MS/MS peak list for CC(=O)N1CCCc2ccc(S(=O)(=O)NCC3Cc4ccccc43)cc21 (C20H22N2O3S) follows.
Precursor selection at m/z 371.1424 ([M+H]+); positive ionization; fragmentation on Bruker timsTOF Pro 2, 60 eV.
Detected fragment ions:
over 30%: [91.055,115.055,117.070,132.081,146.061]
5 to 30%: [104.050,105.070,117.058,118.067,130.066,131.073,174.092]
